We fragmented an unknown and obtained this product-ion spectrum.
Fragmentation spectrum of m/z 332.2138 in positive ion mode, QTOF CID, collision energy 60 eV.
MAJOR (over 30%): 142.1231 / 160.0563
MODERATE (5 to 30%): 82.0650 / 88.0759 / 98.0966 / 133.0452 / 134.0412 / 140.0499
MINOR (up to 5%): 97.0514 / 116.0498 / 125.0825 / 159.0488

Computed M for [M+H]+: 332.2138 - 1.0073 = 331.2065
Candidates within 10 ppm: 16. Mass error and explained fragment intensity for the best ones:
C19H26FN3O +1.6 ppm, 93%
C9H24F3N9O +2.8 ppm, 84%
C11H25N9O3 -4.6 ppm, 61%
C14H29N5O2S +7.0 ppm, 86%
Selected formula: C19H26FN3O (error +1.6 ppm, RDBE 8).
Product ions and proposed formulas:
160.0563 C10H7FN+, loss of C9H20N2O
159.0488 C10H6FN+, loss of C9H21N2O
142.1231 C8H16NO+, loss of C11H11FN2
140.0499 C10H6N+, loss of C9H21FN2O
125.0825 C7H11NO+, loss of C12H16FN2
98.0966 C6H12N+, loss of C13H15FN2O
97.0514 C5H7NO+, loss of C14H20FN2
88.0759 C4H10NO+, loss of C15H17FN2
82.0650 C5H8N+, loss of C14H19FN2O
What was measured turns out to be CN(Cc1ccc(F)c2cccnc12)CC1CCN(CCO)CC1, i.e. C19H26FN3O.
